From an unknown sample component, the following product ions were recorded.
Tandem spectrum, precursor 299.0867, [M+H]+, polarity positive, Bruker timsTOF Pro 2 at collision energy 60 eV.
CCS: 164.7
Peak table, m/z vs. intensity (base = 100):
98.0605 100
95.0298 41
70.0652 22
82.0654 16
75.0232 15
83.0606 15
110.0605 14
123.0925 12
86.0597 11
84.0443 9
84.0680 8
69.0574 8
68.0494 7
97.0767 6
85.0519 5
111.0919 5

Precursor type [M+H]+; M(neutral) = 299.0867 - 1.0073 = 298.0794 Da.
Taking C13H15FN2O3S from the 51 candidates at 10 ppm (+2.3 ppm error, RDBE 7).
Product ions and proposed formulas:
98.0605 C5H8NO+, loss of C8H8FNO2S
95.0298 C6H4F+, loss of C7H12N2O3S
82.0654 C5H8N+, loss of C8H8FNO3S
75.0232 C6H3+, loss of C7H13FN2O3S
70.0652 C4H8N+, loss of C9H8FNO3S; pyrrolinium (proline/pyrrolidine immonium)
Cleaved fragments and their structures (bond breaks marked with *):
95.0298 *c1ccccc1F
75.0232 *c1ccccc1*
We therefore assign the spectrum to O=S(=O)(c1ccccc1F)N1CCN2C(=O)CCC2C1, a compound of formula C13H15FN2O3S.
